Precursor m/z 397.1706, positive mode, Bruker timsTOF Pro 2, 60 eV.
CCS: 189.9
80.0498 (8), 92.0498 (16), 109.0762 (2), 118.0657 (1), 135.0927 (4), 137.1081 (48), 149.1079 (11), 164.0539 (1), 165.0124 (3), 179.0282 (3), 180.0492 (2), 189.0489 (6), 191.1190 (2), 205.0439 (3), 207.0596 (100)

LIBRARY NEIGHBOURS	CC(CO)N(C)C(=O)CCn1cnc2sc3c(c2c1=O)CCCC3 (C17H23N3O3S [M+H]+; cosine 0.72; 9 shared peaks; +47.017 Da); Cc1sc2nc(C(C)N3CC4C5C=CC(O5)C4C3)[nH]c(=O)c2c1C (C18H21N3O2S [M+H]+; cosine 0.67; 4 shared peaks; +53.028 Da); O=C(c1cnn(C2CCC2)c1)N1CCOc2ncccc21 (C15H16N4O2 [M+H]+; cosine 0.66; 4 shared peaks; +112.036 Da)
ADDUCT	[M+H]+
FORMULA	C21H24N4O2S
PRECURSOR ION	C21H25N4O2S+
FRAGMENTS	207.0596 C10H11N2OS+, 137.1081 C8H13N2+, 92.0498 C6H6N+
SMILES	CCN(Cc1ccccn1)C(=O)CCn1cnc2sc3c(c2c1=O)CCCC3
